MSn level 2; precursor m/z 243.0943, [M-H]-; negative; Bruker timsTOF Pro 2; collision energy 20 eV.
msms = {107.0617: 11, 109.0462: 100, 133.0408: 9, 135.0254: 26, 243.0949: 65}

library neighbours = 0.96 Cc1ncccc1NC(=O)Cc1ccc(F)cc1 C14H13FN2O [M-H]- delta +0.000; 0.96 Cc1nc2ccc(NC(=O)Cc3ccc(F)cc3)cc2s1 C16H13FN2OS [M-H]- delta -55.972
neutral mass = 244.1012
candidate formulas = C16H17Cl (-1.2 ppm), C14H13FN2O (+1.6 ppm), C6H17FN4O3S (+4.2 ppm), C12H18FO2P (-5.2 ppm), C9H16N4O2S (+8.9 ppm); 14 CHNOPSFCl formulas within 10 ppm
formula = C14H13FN2O
smiles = Cc1ccncc1NC(=O)Cc1ccc(F)cc1
